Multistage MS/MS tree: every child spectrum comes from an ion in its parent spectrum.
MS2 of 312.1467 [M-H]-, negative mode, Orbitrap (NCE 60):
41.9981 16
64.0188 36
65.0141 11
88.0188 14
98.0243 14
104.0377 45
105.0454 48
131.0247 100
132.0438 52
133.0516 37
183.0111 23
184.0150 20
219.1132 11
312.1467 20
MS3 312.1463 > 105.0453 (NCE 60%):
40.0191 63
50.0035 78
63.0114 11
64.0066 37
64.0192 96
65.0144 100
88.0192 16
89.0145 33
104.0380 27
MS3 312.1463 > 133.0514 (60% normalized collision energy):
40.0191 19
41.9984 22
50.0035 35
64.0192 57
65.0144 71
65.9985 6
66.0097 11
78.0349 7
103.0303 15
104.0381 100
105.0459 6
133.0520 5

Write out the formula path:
C16H18N5O2- -(C10H13N3O2)-> C6H5N2-
C16H18N5O2- -(C10H13NO2)-> C6H5N4-
Question: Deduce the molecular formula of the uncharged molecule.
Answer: C16H19N5O2
Question: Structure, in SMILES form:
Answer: O=C(Nc1ccc2n[nH]nc2c1)C1CC(=O)N(C2CCCC2)C1
